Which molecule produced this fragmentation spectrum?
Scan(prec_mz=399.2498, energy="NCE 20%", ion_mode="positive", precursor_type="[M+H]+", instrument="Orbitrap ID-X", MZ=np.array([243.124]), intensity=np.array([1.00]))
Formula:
C21H30N6O2
Assigned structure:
CC(=O)N1CCC(CN(C)C(=O)c2cn(-c3nc(C)cc(C)n3)nc2C(C)C)C1
